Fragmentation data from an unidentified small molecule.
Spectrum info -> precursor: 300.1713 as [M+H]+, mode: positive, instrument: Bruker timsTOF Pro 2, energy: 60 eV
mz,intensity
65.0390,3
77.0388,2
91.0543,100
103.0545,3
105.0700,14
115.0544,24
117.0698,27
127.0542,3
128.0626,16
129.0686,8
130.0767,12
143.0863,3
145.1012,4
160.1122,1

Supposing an [M+H]+ ion, M works out to 300.1713 - 1.0073 = 299.1640 Da.
Elemental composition C17H21N3O2 (+2.2 ppm, RDBE 9), picked from 22 formulas within 10 ppm.
Fragment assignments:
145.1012 C11H13+, loss of C6H9N3O2
143.0863 C11H11+, loss of C6H11N3O2
130.0767 C10H10+, loss of C7H12N3O2
129.0686 C10H9+, loss of C7H13N3O2
128.0626 C10H8+, loss of C7H14N3O2
117.0698 C9H9+, loss of C8H13N3O2
115.0544 C9H7+, loss of C8H15N3O2
105.0700 C8H9+, loss of C9H13N3O2
91.0543 C7H7+, loss of C10H15N3O2; benzyl/tropylium
Assigned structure Cc1cc(CNC(=O)N2CCC(Cc3ccccc3)C2)no1; molecular formula C17H21N3O2.
